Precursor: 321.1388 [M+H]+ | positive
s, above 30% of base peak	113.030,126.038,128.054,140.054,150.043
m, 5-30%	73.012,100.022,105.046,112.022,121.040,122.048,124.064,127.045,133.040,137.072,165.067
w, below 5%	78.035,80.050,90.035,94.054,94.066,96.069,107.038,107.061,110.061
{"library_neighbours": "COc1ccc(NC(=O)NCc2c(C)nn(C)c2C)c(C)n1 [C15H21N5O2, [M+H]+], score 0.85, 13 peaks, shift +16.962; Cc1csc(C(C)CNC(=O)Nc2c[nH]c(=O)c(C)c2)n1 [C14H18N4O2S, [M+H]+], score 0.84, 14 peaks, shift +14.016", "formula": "C15H20N4O2S", "rdbe": "8", "smiles": "COc1ccc(NC(=O)NCC(C)c2nc(C)cs2)c(C)n1", "instrument": "Bruker timsTOF Pro 2", "collision_energy": "60 eV", "ccs": "177.7"}
